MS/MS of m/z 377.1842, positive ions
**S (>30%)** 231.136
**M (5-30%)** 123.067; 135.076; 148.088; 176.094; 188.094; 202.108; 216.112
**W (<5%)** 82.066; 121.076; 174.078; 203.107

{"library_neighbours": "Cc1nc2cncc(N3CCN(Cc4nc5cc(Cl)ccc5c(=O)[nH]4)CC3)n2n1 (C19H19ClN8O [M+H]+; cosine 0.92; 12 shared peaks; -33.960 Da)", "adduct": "[M+H]+", "formula": "C19H20N8O", "smiles": "Cc1nc2cncc(N3CCN(Cc4nc5ccccc5c(=O)[nH]4)CC3)n2n1", "instrument": "Bruker timsTOF Pro 2", "collision_energy": "40 eV", "ccs": "193.4"}
